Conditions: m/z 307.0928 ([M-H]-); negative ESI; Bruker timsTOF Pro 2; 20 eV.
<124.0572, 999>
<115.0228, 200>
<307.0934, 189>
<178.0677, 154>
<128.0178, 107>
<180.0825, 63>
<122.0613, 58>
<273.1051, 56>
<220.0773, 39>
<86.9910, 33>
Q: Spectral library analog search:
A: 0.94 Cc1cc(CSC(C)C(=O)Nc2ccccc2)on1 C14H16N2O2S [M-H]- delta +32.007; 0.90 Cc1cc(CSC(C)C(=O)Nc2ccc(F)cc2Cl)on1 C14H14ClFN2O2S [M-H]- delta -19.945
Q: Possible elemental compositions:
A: C15H17FN2O2S (+1.9 ppm), C14H19ClF2O3 (+3.2 ppm), C15H12N6O2 (-6.8 ppm); 53 CHNOPSFCl formulas within 10 ppm
Q: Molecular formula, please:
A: C15H17FN2O2S
Q: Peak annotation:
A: 180.0825 C10H11FNO-, 178.0677 C10H9FNO-, 128.0178 C5H6NOS-, 124.0572 C7H7FN-, 86.9910 C3H3OS-
Q: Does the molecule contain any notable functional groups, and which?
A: amide, thioether, benzene ring, aryl fluoride
Q: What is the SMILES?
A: Cc1cc(CSC(C)C(=O)Nc2ccc(C)c(F)c2)on1
Q: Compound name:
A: N-(3-fluoro-4-methylphenyl)-2-{[(3-methyl-1,2-oxazol-5-yl)methyl]sulfanyl}propanamide
